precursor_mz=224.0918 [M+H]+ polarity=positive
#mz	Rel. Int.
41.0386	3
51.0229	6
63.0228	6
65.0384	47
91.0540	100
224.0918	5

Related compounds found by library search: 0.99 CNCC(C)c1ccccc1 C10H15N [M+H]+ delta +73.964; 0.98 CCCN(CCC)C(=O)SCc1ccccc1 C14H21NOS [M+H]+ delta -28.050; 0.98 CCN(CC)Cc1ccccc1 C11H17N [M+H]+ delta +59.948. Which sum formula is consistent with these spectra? C11H13NO4. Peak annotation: 91.0540 C7H7+. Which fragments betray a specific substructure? 91.0540 = benzyl/tropylium. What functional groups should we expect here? carboxylic acid; ester; primary amine; benzene ring. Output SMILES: NC(CC(=O)OCc1ccccc1)C(=O)O. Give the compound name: H-Asp(OBzl)-OH. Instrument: Orbitrap ID-X, MSn scans merged into one pseudo-MS2. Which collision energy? stepped or merged NCE 15/20/40/60.
